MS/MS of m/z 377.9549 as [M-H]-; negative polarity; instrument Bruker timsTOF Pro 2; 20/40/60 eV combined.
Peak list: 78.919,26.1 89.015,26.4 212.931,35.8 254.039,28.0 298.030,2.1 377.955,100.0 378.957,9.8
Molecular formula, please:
C14H10BrN3O3S
Structure, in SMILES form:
COc1cccc(-c2nsc(NC(=O)c3ccoc3Br)n2)c1
